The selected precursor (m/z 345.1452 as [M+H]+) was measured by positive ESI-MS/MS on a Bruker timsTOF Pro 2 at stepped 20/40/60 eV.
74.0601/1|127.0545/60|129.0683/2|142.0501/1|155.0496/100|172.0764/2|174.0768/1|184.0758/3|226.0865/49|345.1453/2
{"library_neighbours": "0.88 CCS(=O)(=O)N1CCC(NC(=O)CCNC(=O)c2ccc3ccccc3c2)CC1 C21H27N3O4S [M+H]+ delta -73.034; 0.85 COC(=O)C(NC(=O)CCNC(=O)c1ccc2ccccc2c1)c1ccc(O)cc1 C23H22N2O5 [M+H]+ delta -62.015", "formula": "C18H20N2O5", "fragments": "226.0865 C14H12NO2+; 184.0758 C12H10NO+; 155.0496 C11H7O+; 127.0545 C10H7+", "smiles": "COCC(NC(=O)CCNC(=O)c1ccc2ccccc2c1)C(=O)O"}
